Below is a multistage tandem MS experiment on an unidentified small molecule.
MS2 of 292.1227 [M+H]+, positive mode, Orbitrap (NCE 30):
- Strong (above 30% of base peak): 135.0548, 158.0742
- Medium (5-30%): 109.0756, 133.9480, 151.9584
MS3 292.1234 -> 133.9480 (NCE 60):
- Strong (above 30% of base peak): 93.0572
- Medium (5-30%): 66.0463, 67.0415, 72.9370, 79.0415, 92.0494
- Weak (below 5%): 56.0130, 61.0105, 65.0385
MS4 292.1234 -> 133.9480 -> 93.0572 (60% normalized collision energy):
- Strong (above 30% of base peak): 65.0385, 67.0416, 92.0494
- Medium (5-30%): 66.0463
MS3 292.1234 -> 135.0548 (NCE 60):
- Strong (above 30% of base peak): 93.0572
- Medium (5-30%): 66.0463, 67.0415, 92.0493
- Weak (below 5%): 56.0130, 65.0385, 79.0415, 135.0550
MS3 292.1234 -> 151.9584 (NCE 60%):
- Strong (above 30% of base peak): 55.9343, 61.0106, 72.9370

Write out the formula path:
C13H18N5OS+ -(C6H11N3S)-> C7H7N2O+
Question: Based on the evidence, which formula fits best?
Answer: C13H17N5OS
Question: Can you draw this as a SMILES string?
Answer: n1sc(NC(=O)NCc2cccnc2)nc1C(C)(C)C
